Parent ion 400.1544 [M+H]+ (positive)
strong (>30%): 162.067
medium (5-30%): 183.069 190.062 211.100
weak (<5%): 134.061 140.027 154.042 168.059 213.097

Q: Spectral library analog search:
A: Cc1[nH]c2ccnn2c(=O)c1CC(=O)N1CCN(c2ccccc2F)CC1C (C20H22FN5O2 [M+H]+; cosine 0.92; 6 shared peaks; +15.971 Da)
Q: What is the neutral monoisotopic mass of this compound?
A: 399.1462
Q: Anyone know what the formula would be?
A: C20H22ClN5O2
Q: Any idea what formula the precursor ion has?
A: C20H23ClN5O2+
Q: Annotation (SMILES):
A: Cc1[nH]c2ccnn2c(=O)c1CC(=O)N1CCCN(c2ccccc2Cl)CC1
Q: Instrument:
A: Bruker timsTOF Pro 2
Q: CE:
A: 40 eV
Q: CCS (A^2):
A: 185.4
